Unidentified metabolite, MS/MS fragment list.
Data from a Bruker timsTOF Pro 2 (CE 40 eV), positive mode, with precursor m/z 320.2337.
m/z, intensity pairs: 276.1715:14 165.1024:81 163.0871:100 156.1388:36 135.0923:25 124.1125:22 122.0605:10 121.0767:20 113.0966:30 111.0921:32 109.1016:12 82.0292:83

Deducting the [M+H]+ adduct from the precursor gives 320.2337 - 1.0073 = 319.2264 Da.
Candidates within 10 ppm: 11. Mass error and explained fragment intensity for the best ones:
C18H29N3O2 +1.4 ppm, 100%
C13H30ClN7 +4.1 ppm, 41%
C11H26FN9O +6.2 ppm, 46%
Selected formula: C18H29N3O2 (error +1.4 ppm, RDBE 6).
MS2 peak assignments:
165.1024 C9H13N2O+, loss of C9H17NO
163.0871 C9H11N2O+, loss of C9H19NO
156.1388 C9H18NO+, loss of C9H12N2O
113.0966 C7H13O+, loss of C11H17N3O
82.0292 C4H4NO+, loss of C14H26N2O
Substructures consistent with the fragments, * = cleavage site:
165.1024 *C(=O)c1cnc(C(C)(C)C)nc1
163.0871 *C(=O)c1cnc(C(C)(C)C)nc1
156.1388 *N1CCCC1(CCC)COC
113.0966 *CC(*)(CCC)COC
What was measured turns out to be CCCC1(COC)CCCN1C(=O)c1cnc(C(C)(C)C)nc1, i.e. C18H29N3O2.
This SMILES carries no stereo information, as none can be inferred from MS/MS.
